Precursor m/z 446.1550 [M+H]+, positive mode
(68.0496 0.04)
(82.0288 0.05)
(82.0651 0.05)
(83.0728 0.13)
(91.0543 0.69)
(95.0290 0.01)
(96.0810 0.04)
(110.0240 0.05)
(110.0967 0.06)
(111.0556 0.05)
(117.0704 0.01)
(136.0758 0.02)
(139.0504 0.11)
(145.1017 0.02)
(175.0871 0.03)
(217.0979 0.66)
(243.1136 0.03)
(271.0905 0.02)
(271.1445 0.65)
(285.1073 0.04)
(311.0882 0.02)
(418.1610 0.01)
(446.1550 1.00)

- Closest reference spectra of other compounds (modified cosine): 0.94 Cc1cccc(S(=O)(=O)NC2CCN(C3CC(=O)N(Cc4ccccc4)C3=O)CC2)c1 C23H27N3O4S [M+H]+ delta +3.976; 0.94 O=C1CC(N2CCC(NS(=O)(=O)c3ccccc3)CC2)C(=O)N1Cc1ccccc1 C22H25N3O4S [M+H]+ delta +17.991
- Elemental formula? C22H24FN3O4S
- Ion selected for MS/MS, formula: C22H25FN3O4S+
- Hallmark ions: 91.0543 = benzyl/tropylium
- Index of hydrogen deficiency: 12
- Tentative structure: N1(Cc2ccccc2)C(=O)CC(N2CCC(NS(=O)(=O)c3ccc(F)cc3)CC2)C1=O
- Instrument: Bruker timsTOF Pro 2
- Collision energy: 20/40/60 eV combined
- Collision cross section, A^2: 201.7
